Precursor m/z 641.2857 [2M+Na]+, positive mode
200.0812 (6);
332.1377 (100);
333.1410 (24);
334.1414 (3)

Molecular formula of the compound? C18H19N3O2. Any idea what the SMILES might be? c1ccc(OCCCC#N)c(NC(=O)Cc2ccc(C)cc2)n1. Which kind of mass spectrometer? Bruker timsTOF Pro 2. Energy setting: 20/40/60 eV combined. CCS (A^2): 258.1.
